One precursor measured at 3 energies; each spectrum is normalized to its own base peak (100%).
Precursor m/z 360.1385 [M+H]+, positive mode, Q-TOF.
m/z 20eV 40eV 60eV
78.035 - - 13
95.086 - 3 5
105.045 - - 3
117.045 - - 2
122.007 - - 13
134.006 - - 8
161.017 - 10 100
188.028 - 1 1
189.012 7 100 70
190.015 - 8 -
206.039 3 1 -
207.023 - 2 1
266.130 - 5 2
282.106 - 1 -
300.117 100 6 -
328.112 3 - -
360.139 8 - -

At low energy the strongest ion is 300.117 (C16H18N3OS+), but at high energy 161.017 (C8H5N2S+) outgrows it.
Q: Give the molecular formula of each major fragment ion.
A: 300.117 C16H18N3OS+; 189.012 C9H5N2OS+; 161.017 C8H5N2S+; 78.035 C5H4N+
Q: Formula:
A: C18H21N3O3S
Q: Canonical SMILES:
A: COC(=O)C1(NC(=O)c2csc(-c3ccccn3)n2)CCC(C)CC1
